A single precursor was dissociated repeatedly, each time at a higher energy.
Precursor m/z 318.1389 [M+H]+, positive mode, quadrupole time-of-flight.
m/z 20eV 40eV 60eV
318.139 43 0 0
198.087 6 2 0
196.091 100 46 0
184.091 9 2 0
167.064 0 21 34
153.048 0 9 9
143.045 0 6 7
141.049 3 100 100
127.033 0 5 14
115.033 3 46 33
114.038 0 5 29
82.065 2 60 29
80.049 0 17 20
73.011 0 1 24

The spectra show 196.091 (C9H14N3S+) as the strongest signal at low energy, with 141.049 (C6H9N2S+) taking its place at high energy.
{"fragments": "196.091 C9H14N3S+; 167.064 C8H11N2S+; 141.049 C6H9N2S+; 127.033 C5H7N2S+; 115.033 C4H7N2S+; 82.065 C5H8N+; 80.049 C5H6N+", "formula": "C15H19N5OS", "smiles": "Cc1csc(N2CCN(CC(=O)Nc3ccncc3)CC2)n1"}
